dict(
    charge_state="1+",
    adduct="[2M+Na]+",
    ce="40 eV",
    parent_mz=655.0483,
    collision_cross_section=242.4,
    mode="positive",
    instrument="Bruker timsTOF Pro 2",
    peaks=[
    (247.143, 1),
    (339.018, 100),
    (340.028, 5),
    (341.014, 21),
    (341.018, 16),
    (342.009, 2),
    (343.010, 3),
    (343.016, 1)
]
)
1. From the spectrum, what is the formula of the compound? C12H13ClN2O4S
2. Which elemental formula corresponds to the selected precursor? C24H26Cl2N4NaO8S2+
